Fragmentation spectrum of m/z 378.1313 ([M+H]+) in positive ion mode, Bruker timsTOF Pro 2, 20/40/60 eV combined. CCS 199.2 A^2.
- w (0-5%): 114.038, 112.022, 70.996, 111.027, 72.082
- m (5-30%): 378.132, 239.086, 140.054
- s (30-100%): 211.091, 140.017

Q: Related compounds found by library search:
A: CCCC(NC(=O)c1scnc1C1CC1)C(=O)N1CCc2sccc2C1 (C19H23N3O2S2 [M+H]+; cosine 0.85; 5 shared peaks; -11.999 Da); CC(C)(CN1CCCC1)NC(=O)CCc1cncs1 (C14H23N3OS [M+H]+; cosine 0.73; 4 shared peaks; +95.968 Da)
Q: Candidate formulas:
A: C15H24FN3O3S2 (-0.8 ppm), C18H23N3O2S2 (+2.3 ppm), C17H22ClF2NO4 (+9.2 ppm), C15H24ClF4NOS (+9.8 ppm); 110 CHNOPSFCl formulas within 10 ppm
Q: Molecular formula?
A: C18H23N3O2S2
Q: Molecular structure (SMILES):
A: C(CC)C(NC(=O)c1sc(C)nc1C)C(=O)N1CCc2sccc2C1
Q: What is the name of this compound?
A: 2,4-dimethyl-N-(1-oxo-1-{4H,5H,6H,7H-thieno[3,2-c]pyridin-5-yl}pentan-2-yl)-1,3-thiazole-5-carboxamide
